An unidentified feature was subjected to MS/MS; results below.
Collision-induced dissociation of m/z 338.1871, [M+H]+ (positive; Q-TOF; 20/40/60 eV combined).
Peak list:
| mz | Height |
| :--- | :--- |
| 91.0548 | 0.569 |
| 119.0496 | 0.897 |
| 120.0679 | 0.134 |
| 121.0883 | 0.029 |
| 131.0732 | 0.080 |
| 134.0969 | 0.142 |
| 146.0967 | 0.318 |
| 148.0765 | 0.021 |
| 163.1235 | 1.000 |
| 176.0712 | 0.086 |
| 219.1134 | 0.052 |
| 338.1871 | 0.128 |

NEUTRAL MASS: 337.1790
PRECURSOR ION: C20H24N3O2+
FRAGMENTS: 163.1235 C10H15N2+; 119.0496 C8H7O+; 91.0548 C7H7+
DIAGNOSTIC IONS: 91.0548 = benzyl/tropylium
FORMULA: C20H23N3O2
RDBE: 11
GROUPS: amide, aniline nitrogen, benzene ring
SMILES: Cc1ccccc1C(=O)NCC(=O)N1CCN(C)c2ccccc2C1
